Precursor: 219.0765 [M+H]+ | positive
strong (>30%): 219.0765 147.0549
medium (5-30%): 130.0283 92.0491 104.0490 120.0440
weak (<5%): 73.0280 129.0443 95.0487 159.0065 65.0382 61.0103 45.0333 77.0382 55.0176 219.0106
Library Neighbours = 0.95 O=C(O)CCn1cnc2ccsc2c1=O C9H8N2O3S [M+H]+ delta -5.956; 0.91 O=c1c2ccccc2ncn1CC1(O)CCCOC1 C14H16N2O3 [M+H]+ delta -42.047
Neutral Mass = 218.0691
Formula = C11H10N2O3
Fragments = 147.0549 C8H7N2O+, 130.0283 C8H4NO+, 129.0443 C8H5N2+, 73.0280 C3H5O2+
Class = Diazanaphthalenes
Groups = carboxylic acid, benzene ring, pyrimidine
Smiles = O=C(O)CCn1cnc2ccccc2c1=O
Instrument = Orbitrap ID-X
Collision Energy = merged NCE 20/45/60
